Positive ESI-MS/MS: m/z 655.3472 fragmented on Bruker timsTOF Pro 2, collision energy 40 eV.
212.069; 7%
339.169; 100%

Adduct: [2M+Na]+
Formula: C18H24N2O3
Fragments: 339.169 C18H24N2NaO3+; 212.069 C11H11NNaO2+
Smiles: CC1(C)CCN(C(=O)C(C)(O)CN2Cc3ccccc3C2=O)C1
Name: 2-[3-(3,3-dimethylpyrrolidin-1-yl)-2-hydroxy-2-methyl-3-oxopropyl]-2,3-dihydro-1H-isoindol-1-one
